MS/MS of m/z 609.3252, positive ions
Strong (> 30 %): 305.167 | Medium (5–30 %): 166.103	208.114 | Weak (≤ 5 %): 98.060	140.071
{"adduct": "[2M+H]+", "neutral_mass": "304.1587", "formula": "C17H21FN2O2", "smiles": "Cc1cc(F)cc2c1CN(C(=O)CC1CCCC(=O)N1)CC2", "instrument": "Bruker timsTOF Pro 2", "collision_energy": "40 eV", "ccs": "232.2"}
